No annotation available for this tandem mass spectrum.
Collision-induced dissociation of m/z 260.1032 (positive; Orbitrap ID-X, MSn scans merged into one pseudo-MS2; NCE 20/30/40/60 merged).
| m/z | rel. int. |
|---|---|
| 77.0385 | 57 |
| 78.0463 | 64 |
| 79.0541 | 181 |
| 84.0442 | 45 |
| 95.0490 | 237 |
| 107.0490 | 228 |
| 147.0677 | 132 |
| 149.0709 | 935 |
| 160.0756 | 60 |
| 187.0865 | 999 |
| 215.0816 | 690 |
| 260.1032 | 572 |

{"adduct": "[M+H]+", "formula": "C13H13N3O3", "smiles": "Cc1ccc2oc(NC3CCC(=O)NC3=O)nc2c1"}
